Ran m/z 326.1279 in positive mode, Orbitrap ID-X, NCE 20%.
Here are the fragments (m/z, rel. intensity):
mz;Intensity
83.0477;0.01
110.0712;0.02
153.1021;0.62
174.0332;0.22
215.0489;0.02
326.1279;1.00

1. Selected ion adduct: [M+H]+
2. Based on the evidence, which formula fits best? C13H19N5O3S
3. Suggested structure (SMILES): CCn1nccc1NS(=O)(=O)c1cnn2c1OCC(C)(C)C2
